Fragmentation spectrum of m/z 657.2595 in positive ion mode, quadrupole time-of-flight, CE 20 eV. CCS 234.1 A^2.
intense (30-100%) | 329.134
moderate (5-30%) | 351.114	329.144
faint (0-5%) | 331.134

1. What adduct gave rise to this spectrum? [2M+H]+
2. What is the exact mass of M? 328.1257
3. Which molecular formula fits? C15H21FN2O3S
4. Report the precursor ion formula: C30H43F2N4O6S2+
